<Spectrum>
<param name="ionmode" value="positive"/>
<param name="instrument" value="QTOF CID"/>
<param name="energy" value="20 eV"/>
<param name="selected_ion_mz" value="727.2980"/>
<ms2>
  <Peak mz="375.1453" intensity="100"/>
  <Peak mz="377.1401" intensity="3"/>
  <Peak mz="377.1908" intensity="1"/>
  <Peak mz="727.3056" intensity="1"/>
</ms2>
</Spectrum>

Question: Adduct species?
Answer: [2M+Na]+
Question: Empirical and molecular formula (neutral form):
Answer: C18H25ClN2O3
